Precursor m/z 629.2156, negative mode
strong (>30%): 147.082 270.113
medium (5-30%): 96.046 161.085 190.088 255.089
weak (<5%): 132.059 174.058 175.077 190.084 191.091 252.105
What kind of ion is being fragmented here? [2M-H]-. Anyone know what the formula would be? C17H17NO5. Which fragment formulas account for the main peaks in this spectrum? 270.113 C16H16NO3-, 252.105 C16H14NO2-, 190.088 C11H12NO2-, 174.058 C10H8NO2-, 161.085 C10H11NO-, 147.082 C10H11O-, 132.059 C9H8O-, 96.046 C5H6NO-. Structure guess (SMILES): Cc1cc2c(cc1C)OC(C(=O)NCc1ccc(C(=O)O)o1)C2. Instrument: Bruker timsTOF Pro 2. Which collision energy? 60 eV. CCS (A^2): 240.1.
